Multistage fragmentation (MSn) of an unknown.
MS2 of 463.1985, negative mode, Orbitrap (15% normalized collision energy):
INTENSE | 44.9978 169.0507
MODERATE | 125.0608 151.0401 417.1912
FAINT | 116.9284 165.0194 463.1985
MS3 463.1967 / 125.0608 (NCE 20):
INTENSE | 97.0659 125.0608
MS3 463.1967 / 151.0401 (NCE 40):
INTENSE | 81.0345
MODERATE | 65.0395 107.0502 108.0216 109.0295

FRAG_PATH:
C24H31O9-, minus C17H22O7 gives C7H9O2-
C24H31O9-, minus C16H24O6 gives C8H7O3-
{"adduct": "[M+HCOO]-", "formula": "C23H30O7", "np_class": "Terpenoids / Sesquiterpenoids / Drimane sesquiterpenoids", "smiles": "CC(O)C(=O)C=CC=CC(=O)OC1C=C2COC(=O)C2(O)C2(C)CCCC(C)(C)C12", "name": "(E,E)-6-carbonyl-7-hydroxy-2,4-octadienoic acid 6-strobilactone-B ester", "reported_from": "Aspergillus ustus"}
